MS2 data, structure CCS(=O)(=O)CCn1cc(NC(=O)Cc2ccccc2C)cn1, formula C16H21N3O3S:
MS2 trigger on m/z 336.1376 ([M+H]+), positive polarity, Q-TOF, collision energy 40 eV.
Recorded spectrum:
# s (30-100%)
93.001, 105.070, 121.032
# m (5-30%)
83.048, 84.056, 110.072, 132.057, 216.113
CCS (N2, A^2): 186.4
